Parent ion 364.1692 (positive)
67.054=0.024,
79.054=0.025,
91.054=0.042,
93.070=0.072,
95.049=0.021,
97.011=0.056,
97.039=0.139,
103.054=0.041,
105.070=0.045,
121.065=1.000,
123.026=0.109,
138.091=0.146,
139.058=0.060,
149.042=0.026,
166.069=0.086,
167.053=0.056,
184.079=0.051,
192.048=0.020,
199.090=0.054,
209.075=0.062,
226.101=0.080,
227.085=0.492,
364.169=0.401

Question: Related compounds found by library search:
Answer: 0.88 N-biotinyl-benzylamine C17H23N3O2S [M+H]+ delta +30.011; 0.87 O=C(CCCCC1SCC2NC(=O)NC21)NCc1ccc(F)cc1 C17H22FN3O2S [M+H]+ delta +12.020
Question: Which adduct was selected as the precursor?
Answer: [M+H]+
Question: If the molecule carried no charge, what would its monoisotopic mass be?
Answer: 363.1617
Question: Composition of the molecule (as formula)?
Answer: C18H25N3O3S
Question: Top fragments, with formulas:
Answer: 138.091 C8H12NO+; 121.065 C8H9O+; 97.039 C4H5N2O+
Question: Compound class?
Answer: Organoheterocyclic compounds / Biotin and derivatives
Question: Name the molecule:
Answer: Biotinyl tyramide
Question: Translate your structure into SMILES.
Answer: O=C(CCCCC1SCC2NC(=O)NC21)NCCc1ccc(O)cc1
Question: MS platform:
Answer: Orbitrap ID-X
Question: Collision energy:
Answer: NCE 20/45/60 merged
